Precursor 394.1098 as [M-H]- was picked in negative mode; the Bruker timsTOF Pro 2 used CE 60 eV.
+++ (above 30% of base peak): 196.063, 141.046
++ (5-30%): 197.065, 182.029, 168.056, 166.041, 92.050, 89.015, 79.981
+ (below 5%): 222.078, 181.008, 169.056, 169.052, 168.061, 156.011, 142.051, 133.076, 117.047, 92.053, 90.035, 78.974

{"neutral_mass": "395.1164", "formula": "C18H17N7O2S", "precursor_ion": "C18H16N7O2S-", "smiles": "O=S(N)(=O)c1cccc(C(C)Nc2ccc3nnc(-c4ccccn4)n3n2)c1"}
